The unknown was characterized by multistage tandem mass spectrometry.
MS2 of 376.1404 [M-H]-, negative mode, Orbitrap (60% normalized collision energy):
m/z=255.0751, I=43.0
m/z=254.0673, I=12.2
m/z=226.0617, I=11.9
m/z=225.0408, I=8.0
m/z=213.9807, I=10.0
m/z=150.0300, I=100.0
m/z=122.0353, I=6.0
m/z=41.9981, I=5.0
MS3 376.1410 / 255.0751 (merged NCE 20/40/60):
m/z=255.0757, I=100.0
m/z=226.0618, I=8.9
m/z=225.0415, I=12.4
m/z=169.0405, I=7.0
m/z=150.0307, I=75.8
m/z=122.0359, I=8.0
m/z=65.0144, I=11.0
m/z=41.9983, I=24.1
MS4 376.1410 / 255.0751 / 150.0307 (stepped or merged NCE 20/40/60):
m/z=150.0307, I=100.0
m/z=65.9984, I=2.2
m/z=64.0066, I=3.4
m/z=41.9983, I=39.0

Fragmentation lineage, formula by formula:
C20H18N5O3-, minus C8H9O gives C12H9N5O2-, minus C6H5N2 gives C6H4N3O2-
- Give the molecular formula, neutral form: C20H19N5O3
- Resolved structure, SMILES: COc1ccc(Cn2c(=O)n(C)c(=O)c3c(Nc4ccccc4)[nH]nc32)cc1
